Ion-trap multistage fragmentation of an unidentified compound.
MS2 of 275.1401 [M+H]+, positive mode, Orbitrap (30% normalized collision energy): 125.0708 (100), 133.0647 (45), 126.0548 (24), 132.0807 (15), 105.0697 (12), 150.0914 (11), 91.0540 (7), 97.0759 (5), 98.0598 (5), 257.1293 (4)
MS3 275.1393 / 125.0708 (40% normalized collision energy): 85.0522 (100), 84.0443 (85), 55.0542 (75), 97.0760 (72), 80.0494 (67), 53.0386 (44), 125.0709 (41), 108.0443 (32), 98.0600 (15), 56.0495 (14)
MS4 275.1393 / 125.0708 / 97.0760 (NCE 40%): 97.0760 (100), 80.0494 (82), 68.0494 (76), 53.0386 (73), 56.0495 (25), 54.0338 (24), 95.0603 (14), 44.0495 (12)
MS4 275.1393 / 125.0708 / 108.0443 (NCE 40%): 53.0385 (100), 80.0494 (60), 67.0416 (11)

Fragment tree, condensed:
C15H19N2O3+, minus C9H10O2 gives C6H9N2O+, minus CO gives C5H9N2+
C15H19N2O3+, minus C9H10O2 gives C6H9N2O+, minus H3N gives C6H6NO+
1. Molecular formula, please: C15H18N2O3
2. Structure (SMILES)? C1CC(CC(=O)NC2(c3ccccc3)COC2)C(=O)N1
